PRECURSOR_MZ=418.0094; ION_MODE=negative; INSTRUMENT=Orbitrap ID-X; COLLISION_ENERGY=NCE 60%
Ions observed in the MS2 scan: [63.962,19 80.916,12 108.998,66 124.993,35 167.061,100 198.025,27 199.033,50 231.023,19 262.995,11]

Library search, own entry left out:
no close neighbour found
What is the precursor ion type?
[M-H]-
Composition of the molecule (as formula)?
C18H14ClN3O3S2
Give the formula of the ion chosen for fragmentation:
C18H13ClN3O3S2-
Main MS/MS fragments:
262.995 C11H7N2O2S2-; 108.998 C5H3NS-; 63.962 O2S-
Compound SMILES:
O=C(Nc1ccccc1)NS(=O)(=O)c1cnccc1Sc1ccccc1Cl
